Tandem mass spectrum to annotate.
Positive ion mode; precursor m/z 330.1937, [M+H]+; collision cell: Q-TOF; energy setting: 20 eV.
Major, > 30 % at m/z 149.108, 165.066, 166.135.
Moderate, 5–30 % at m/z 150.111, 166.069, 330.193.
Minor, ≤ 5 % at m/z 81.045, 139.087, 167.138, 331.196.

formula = C17H23N5O2
smiles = COc1ccc(C)nc1NC(=O)NCc1ccn(C2CCCC2)n1
